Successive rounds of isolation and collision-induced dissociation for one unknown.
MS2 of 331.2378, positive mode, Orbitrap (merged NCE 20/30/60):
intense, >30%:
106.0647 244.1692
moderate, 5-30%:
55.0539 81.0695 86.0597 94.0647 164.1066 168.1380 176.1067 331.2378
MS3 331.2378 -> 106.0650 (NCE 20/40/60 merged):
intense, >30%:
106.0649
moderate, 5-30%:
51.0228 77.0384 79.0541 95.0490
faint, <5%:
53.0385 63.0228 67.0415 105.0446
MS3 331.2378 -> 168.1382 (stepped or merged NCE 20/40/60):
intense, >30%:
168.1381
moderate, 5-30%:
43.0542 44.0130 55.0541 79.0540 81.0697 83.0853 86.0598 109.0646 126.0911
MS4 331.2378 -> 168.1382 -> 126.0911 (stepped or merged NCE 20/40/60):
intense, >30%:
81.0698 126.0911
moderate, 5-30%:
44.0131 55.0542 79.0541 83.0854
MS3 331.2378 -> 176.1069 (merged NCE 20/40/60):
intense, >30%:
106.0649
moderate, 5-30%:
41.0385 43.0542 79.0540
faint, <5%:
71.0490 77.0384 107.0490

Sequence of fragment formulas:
C20H31N2O2+ -(C13H23NO2)-> C7H8N+
C20H31N2O2+ -(C10H13NO)-> C10H18NO+ -(C3H6)-> C7H12NO+
C20H31N2O2+ -(C9H17NO)-> C11H14NO+
Precursor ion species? [M+H]+. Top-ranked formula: C20H30N2O2. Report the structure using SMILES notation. C1(C(=O)NC(C)C)(c2ccc(NC(=O)C(C)C)cc2)CCCCC1.
